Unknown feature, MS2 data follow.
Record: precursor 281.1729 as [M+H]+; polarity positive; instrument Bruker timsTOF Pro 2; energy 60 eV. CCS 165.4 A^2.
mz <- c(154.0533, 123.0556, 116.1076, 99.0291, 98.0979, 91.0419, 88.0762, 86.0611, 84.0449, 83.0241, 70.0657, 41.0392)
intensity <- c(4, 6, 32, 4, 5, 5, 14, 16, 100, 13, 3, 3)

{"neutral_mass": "280.1648", "precursor_ion": "C12H21N6O2+", "fragments": "116.1076 C6H14NO+, 88.0762 C4H10NO+, 86.0611 C4H8NO+, 84.0449 C4H6NO+, 83.0241 C3H3N2O+", "formula": "C12H20N6O2", "rdbe": "6", "groups": "urea", "smiles": "C1(C)COCCCN1C(=O)NCc1nnnn1C1CC1"}
